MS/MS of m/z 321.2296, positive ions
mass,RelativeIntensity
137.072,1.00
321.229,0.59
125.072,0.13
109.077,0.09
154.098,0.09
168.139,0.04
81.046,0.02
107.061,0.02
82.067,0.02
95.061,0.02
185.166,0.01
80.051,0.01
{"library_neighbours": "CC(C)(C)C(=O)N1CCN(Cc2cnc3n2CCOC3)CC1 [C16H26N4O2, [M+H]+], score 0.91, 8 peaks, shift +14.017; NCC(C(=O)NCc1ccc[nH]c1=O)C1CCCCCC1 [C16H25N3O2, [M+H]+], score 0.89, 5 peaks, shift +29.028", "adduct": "[M+H]+", "neutral_mass": "320.2212", "formula": "C17H28N4O2", "groups": "amide; primary amine; imidazole", "smiles": "NCC(C(=O)NCc1cnc2n1CCOC2)C1CCCCCC1", "instrument": "Bruker timsTOF Pro 2", "collision_energy": "stepped 20/40/60 eV", "ccs": "182.3"}
